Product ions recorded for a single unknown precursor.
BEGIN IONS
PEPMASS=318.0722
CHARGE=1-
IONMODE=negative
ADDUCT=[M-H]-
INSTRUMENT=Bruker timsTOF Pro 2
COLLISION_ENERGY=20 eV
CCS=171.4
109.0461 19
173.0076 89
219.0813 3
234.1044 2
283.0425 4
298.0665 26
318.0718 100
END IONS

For [M-H]- the neutral molecule weighs 318.0722 + 1.0073 = 319.0795.
For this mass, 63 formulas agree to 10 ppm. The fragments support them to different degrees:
C15H14FN3O2S +1.3 ppm, 100%
C12H15F2N3O3S -2.3 ppm, 100%
C14H16ClF2NO3 +2.5 ppm, 100%
C12H18ClF4NS +3.2 ppm, 100%
C10H15ClFN7S +3.9 ppm, 100%
Coverage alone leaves C15H14FN3O2S and C12H15F2N3O3S tied. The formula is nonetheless C15H14FN3O2S (+1.3 ppm, RDBE 10).
Formulas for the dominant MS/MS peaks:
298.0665 C15H12N3O2S-, loss of hydrogen fluoride (FH)
283.0425 C14H9N3O2S-, loss of CH4F
173.0076 C7H6FO2S-, loss of C8H7N3
109.0461 C7H6F-, loss of C8H7N3O2S
Record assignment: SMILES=c1(C#N)ccc(NC)c(NS(=O)(=O)c2ccc(C)cc2F)c1; formula=C15H14FN3O2S
